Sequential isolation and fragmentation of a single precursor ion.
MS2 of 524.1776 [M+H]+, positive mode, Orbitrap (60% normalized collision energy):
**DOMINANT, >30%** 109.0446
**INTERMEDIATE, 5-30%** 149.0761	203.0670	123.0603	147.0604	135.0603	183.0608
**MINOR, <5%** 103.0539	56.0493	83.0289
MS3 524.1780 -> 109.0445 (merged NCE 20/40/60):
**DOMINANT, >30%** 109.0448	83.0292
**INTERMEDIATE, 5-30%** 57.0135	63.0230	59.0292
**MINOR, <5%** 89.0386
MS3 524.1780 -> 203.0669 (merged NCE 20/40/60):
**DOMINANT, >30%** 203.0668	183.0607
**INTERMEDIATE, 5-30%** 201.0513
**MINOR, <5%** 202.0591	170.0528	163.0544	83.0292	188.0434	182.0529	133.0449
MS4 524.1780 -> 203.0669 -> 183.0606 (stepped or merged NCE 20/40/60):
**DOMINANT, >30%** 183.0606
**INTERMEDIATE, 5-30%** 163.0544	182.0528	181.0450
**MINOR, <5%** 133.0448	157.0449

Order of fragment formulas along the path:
C28H28ClF5NO+ -(C21H22ClF4NO)-> C7H6F+
C28H28ClF5NO+ -(C15H19ClF3NO)-> C13H9F2+ -(FH)-> C13H8F+
- So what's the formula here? C28H27ClF5NO
- Compound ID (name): Penfluridol
- Write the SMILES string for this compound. OC1(c2ccc(Cl)c(C(F)(F)F)c2)CCN(CCCC(c2ccc(F)cc2)c2ccc(F)cc2)CC1
